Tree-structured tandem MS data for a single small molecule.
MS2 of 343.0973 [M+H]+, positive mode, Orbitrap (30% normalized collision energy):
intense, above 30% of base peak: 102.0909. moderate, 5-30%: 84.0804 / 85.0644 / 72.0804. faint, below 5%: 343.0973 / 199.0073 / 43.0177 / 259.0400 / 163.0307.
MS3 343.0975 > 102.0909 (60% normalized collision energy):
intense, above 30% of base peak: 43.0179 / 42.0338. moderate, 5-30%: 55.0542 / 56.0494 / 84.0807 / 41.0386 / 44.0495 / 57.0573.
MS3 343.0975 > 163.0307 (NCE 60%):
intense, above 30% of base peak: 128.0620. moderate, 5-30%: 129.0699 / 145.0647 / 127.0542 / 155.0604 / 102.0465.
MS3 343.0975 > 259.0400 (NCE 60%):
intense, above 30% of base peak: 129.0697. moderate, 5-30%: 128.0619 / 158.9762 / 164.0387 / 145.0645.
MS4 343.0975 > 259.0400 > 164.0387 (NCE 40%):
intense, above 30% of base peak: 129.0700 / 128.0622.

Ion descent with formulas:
C16H21Cl2N2O2+ -(C11H9Cl2NO)-> C5H12NO+
C16H21Cl2N2O2+ -(C6H13ClN2O2)-> C10H8Cl+
C16H21Cl2N2O2+ -(C5H8O)-> C11H13Cl2N2O+ -(CH4ClN2O)-> C10H9Cl+
What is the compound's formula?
C16H20Cl2N2O2
Q: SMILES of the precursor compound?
CC1OCCC1NC(=O)NC1CC(c2ccc(Cl)c(Cl)c2)C1
Give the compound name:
1-[(2R,3R)-2-methyloxolan-3-yl]-3-[(1r,3r)-3-(3,4-dichlorophenyl)cyclobutyl]urea
